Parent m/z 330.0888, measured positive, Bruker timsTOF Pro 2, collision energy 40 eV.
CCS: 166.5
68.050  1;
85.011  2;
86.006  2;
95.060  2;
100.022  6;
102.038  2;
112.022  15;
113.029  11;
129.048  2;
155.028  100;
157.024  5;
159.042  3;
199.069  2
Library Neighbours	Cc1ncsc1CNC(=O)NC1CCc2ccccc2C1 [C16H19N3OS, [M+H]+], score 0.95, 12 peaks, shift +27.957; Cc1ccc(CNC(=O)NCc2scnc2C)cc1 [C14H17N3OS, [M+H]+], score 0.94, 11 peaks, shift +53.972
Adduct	[M+H]+
Candidate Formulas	C14H14F3N3OS (+1.7 ppm), C10H16N7O2PS (-2.6 ppm), C14H17FNO5P (-4.0 ppm); 73 CHNOPSFCl formulas within 10 ppm
Formula	C14H14F3N3OS
Precursor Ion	C14H15F3N3OS+
Groups	urea, benzene ring, thiazole, trifluoromethyl
Smiles	Cc1ncsc1CNC(=O)NCc1cccc(C(F)(F)F)c1
